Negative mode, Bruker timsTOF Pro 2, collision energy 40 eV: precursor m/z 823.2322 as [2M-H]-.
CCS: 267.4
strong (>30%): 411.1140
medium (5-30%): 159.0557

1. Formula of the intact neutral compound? C20H20N4O4S
2. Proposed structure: O=C(Cc1n[nH]c(=O)c2ccccc12)Nc1ccc(S(=O)(=O)N2CCCC2)cc1
3. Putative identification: 2-(4-oxo-3,4-dihydrophthalazin-1-yl)-N-[4-(pyrrolidine-1-sulfonyl)phenyl]acetamide
